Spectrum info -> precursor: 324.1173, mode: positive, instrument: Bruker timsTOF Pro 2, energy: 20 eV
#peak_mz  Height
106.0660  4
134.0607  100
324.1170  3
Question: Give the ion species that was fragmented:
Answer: [M+H]+
Question: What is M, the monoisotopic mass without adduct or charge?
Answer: 323.1092
Question: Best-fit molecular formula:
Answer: C18H17N3OS
Question: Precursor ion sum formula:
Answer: C18H18N3OS+
Question: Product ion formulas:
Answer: 134.0607 C8H8NO+; 106.0660 C7H8N+
Question: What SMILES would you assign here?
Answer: Cc1csc(-c2cccc(NC(=O)CCc3ccccn3)c2)n1
Question: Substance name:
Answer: N-[3-(4-methyl-1,3-thiazol-2-yl)phenyl]-3-(pyridin-2-yl)propanamide
